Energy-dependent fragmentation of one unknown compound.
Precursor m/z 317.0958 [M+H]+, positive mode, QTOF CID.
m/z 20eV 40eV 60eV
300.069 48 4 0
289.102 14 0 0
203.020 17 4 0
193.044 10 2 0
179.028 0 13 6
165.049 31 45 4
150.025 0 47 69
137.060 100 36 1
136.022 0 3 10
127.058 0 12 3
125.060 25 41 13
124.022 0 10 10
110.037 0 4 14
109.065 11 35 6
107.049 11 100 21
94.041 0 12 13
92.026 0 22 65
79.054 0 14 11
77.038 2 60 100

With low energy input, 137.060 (C8H9O2+) is the prominent product ion; with high energy input, 77.038 (C6H5+) is.
{"fragments": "300.069 C16H14NO3S+; 289.102 C15H17N2O2S+; 179.028 C8H7N2OS+; 165.049 C8H9N2S+; 150.025 C7H6N2S+; 137.060 C8H9O2+; 125.060 C7H9O2+; 124.022 C6H6NS+", "formula": "C16H16N2O3S", "smiles": "CCc1cc(C#N)c(NC(=O)COc2cccc(OC)c2)s1"}
